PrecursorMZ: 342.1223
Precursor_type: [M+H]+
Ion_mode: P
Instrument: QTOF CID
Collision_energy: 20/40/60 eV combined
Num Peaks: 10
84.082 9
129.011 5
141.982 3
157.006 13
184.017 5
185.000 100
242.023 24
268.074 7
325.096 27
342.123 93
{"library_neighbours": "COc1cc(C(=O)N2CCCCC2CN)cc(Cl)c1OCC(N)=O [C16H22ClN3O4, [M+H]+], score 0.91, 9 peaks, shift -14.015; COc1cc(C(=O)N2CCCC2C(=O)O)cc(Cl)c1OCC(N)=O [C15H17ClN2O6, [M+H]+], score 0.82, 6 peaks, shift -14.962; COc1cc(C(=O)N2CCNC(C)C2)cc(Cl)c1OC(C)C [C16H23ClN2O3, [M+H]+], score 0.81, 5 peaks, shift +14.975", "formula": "C15H20ClN3O4", "neutral_losses": "H3N (ammonia) to 325.096", "smiles": "C(N)C1CCCN1C(=O)c1cc(Cl)c(OCC(N)=O)c(OC)c1"}
